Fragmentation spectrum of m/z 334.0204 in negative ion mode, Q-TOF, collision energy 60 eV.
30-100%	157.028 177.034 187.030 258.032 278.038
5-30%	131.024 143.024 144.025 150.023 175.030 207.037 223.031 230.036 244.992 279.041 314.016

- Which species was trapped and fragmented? [M-H]-
- Which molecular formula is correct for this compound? C15H8ClF2N3O2
- Library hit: 3-chloro-4-fluoro-N-(7-fluoro-4-oxo-3,4-dihydroquinazolin-6-yl)benzamide
- Propose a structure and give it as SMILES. O=C(Nc1cc2c(=O)[nH]cnc2cc1F)c1ccc(F)c(Cl)c1
